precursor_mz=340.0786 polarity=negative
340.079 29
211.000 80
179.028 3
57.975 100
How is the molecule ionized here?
[M-H]-
What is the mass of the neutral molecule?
341.0868
Possible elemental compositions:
C11H17F2N3O5S (+0.5 ppm), C19H13F2NO3 (-1.4 ppm), C14H19N3O3S2 (-2.7 ppm), C11H21Cl2N5OS (+4.4 ppm); 40 CHNOPSFCl formulas within 5 ppm
Deduce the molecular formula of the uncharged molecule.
C14H19N3O3S2
What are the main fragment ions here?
211.000 C8H7N2OS2-, 179.028 C8H7N2OS-
Which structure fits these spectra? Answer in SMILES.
Cc1sc2nc(SCCCC(=O)NCCO)[nH]c(=O)c2c1C
Instrument:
Orbitrap ID-X, MSn scans merged into one pseudo-MS2
Energy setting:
NCE 20/40/45/60 merged
